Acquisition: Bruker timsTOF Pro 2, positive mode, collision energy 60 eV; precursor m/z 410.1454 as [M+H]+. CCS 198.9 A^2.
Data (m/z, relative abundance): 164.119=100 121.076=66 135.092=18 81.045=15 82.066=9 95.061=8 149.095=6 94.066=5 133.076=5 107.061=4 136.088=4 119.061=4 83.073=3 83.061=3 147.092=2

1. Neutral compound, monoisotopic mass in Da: 409.1373
2. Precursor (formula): C21H21FN5OS+
3. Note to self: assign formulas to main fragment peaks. 164.119 C9H14N3+; 121.076 C7H9N2+; 82.066 C5H8N+
4. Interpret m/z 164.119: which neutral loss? C12H7FN2OS
5. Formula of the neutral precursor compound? C21H20FN5OS
6. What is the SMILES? O=c1[nH]c(CN2CCCC(c3ccn[nH]3)C2)nc2cc(-c3ccc(F)cc3)sc12
